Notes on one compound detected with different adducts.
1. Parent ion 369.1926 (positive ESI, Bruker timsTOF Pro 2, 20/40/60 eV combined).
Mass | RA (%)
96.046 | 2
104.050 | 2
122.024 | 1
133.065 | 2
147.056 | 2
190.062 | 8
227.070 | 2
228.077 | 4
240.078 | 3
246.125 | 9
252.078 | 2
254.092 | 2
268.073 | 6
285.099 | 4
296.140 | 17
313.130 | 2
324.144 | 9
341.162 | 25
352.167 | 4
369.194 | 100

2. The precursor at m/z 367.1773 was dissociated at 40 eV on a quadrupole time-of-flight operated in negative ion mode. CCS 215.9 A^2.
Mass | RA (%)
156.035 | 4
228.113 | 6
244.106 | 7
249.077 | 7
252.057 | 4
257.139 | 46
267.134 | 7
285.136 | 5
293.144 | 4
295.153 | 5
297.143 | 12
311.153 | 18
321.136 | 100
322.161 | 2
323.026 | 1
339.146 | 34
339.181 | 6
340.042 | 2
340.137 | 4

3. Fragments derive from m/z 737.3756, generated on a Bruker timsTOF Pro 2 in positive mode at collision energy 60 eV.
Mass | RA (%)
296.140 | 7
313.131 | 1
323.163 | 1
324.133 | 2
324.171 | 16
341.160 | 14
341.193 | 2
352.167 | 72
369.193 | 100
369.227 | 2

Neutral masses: 368.1853 from 369.1926 as [M+H]+; 368.1846 from 367.1773 as [M-H]-; 368.1842 from 737.3756 as [2M+H]+.
Formula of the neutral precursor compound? C20H24N4O3. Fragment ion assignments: from the [M+H]+ precursor, 341.162 C18H21N4O3+, 296.140 C17H18N3O2+, 268.073 C14H10N3O3+, 246.125 C13H16N3O2+, 190.062 C9H8N3O2+. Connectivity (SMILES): NC(=O)c1ccc(NC(=O)c2coc(C3CCC3)n2)cc1N1CCCCC1.
